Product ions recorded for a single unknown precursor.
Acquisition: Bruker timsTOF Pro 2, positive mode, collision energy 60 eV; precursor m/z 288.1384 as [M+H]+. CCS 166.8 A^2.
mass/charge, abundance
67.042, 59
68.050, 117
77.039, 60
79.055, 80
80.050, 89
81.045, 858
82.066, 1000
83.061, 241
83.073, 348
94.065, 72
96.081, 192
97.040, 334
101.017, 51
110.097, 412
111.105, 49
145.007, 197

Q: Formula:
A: C12H21N3O3S
Q: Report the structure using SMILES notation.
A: S(=O)(=O)(c1ccnn1C)N1CCCC(COC)CC1
